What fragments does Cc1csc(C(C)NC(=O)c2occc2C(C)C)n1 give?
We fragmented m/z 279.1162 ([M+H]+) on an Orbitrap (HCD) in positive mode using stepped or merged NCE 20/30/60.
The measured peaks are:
44.9792(10) 54.0336(2) 73.0103(27) 91.0539(2) 126.0368(100) 137.0595(4) 154.0859(4) 279.1165(9)
